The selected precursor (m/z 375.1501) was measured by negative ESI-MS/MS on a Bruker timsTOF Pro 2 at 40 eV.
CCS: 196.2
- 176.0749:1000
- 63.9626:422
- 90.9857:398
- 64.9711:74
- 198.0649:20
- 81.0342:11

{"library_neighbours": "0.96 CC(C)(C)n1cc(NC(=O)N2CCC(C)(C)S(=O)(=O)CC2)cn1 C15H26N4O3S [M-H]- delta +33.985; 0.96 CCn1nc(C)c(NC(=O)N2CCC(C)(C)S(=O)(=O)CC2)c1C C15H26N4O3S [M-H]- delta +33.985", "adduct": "[M-H]-", "neutral_mass": "376.1569", "formula": "C18H24N4O3S", "rdbe": "9", "groups": "sulfone, urea, benzene ring, pyrazole", "smiles": "CC1(C)CCN(C(=O)Nc2cnn(Cc3ccccc3)c2)CCS1(=O)=O"}
